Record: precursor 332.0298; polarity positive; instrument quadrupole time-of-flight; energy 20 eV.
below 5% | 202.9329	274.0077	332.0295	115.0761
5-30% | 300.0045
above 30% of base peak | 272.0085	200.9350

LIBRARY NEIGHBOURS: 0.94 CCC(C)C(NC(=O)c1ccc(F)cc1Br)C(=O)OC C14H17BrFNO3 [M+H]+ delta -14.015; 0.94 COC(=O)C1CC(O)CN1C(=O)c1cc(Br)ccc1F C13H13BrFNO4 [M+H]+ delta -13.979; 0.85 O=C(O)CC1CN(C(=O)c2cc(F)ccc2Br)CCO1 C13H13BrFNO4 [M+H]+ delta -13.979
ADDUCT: [M+H]+
FORMULA: C13H15BrFNO3
FRAGMENTS: 300.0045 C12H12BrFNO2+, 272.0085 C11H12BrFNO+, 200.9350 C7H3BrFO+
SMILES: CCC(C)(NC(=O)c1cc(F)ccc1Br)C(=O)OC
